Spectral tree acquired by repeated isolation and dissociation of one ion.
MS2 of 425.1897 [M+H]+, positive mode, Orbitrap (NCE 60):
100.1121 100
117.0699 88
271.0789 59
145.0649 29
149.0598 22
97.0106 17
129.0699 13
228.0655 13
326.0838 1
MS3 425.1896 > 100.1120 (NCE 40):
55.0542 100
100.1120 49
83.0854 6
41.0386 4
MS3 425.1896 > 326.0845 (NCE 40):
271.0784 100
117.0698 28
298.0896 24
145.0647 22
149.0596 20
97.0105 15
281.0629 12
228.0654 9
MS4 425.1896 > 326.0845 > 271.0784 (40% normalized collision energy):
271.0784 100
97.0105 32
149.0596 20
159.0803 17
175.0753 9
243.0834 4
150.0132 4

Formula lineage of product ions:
C24H29N2O3S+ -(C18H15NO3S)-> C6H14N+
C24H29N2O3S+ -(C6H13N)-> C18H16NO3S+ -(C2HNO)-> C16H15O2S+
{"formula": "C24H28N2O3S", "smiles": "Cc1cc(C)c2c(=O)cc(C(=O)NCC(c3cccs3)N3CCCCCC3)oc2c1"}
